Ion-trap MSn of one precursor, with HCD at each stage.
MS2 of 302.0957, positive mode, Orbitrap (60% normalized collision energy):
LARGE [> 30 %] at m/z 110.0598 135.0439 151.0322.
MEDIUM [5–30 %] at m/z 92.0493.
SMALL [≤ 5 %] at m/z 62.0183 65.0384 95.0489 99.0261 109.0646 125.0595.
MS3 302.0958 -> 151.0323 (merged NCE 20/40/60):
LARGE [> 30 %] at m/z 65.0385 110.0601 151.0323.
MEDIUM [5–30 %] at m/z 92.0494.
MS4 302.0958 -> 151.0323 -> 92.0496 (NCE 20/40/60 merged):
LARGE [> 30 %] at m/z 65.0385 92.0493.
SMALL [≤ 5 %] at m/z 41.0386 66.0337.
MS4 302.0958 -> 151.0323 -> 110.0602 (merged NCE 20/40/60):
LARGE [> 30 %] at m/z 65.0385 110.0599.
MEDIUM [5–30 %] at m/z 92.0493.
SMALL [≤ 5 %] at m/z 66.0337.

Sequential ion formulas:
C15H16N3O2S+ -(C8H9NO2)-> C7H7N2S+ -(CHNS)-> C6H6N+
{"adduct": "[M+H]+", "formula": "C15H15N3O2S", "smiles": "COc1ccc(C(=O)NC(=S)Nc2ncccc2C)cc1"}
